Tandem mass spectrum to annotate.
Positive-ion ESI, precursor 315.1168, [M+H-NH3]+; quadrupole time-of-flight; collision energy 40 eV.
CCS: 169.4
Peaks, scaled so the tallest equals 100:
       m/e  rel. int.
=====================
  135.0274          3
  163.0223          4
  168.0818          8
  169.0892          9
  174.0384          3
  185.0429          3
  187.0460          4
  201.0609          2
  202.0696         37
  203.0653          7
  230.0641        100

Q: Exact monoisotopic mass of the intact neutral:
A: 331.1354
Q: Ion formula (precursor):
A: C17H19N2O2S+
Q: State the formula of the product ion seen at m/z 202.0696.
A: C12H12NS+
Q: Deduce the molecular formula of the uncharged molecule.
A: C17H21N3O2S
Q: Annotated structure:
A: C(C)(C(N)=O)N(C)C(=O)c1c(-n2cccc2)sc2c1CCCC2
